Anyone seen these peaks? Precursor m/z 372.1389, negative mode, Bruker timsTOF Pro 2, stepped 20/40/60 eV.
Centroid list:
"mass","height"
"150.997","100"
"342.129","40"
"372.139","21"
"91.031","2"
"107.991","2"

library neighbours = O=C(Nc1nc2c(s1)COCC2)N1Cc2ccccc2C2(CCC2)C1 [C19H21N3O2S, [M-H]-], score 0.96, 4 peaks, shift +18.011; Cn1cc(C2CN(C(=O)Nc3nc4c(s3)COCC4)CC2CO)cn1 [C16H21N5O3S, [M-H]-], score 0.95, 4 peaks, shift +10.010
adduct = [M-H]-
formula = C19H23N3O3S
fragments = 342.129 C18H20N3O2S-; 150.997 C6H3N2OS-
smiles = O=C(Nc1nc2c(s1)COCC2)N1CCOC(CCc2ccccc2)C1
name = 2-(2-phenylethyl)-N-{4H,6H,7H-pyrano[4,3-d][1,3]thiazol-2-yl}morpholine-4-carboxamide
